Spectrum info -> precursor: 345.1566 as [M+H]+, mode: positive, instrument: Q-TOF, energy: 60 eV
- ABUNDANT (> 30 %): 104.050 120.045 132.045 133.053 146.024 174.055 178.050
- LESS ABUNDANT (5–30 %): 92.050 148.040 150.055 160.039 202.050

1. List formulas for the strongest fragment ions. 133.053 C6H5N4+; 104.050 C7H6N+; 92.050 C6H6N+
2. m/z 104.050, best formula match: C7H6N+
3. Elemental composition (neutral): C17H20N4O4
4. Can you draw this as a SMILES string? CCC1CN(C(=O)c2cn(-c3ccc4c(c3)OCCO4)nn2)CCO1
